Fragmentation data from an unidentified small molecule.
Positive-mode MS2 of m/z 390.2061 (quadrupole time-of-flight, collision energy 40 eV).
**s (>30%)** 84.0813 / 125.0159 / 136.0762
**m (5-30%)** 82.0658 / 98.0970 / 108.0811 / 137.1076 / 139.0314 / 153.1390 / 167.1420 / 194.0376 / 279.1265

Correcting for [M+H]+, the parent compound comes out at 390.2061 - 1.0073 = 389.1988 Da.
Elemental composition C20H28ClN5O (+1.5 ppm, RDBE 9), picked from 70 formulas within 10 ppm.
Product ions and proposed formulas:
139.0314 C8H8Cl+, loss of C12H21N5O
125.0159 C7H6Cl+, loss of C13H23N5O; chlorobenzyl
98.0970 C6H12N+, loss of C14H17ClN4O
84.0813 C5H10N+, loss of C15H19ClN4O; tetrahydropyridinium (piperidine type)
82.0658 C5H8N+, loss of C15H21ClN4O
Interpreted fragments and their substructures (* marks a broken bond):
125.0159 *C(*)c1ccccc1Cl
84.0813 *C1CCNCC1
82.0658 *C1CCNCC1
It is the C20H28ClN5O compound drawn as Cc1c(C(=O)N(C)C(c2ccccc2Cl)C(C)C)nnn1C1CCNCC1.
